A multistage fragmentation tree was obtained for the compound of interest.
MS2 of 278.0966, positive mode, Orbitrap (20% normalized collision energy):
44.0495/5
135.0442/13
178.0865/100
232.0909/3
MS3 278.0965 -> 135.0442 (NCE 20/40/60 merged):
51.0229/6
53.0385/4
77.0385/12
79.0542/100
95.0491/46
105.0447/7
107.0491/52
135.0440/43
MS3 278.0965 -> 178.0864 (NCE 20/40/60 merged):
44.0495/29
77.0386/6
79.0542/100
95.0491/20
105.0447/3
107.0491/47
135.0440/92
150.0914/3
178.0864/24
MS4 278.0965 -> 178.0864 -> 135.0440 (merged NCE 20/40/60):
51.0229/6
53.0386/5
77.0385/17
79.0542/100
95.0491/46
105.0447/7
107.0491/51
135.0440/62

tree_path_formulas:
C13H16N3O2S+ -(C5H9N3S)-> C8H7O2+
C13H16N3O2S+ -(C3H4N2S)-> C10H12NO2+ -(C2H5N)-> C8H7O2+
Question: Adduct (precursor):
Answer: [M+H]+
Question: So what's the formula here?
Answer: C13H15N3O2S
Question: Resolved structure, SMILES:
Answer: Cc1nnc(CN(C)C(C(=O)O)c2ccccc2)s1
